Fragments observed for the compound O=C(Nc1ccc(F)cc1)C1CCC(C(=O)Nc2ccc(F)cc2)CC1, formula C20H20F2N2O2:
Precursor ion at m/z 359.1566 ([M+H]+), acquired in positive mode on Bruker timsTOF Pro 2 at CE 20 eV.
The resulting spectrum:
248.109: 100 = C14H15FNO2+, 220.114: 30, 341.146: 5 = C20H19F2N2O+,
359.157: 5 = C20H21F2N2O2+, 137.060: 4 = C8H9O2+
CCS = 190.1
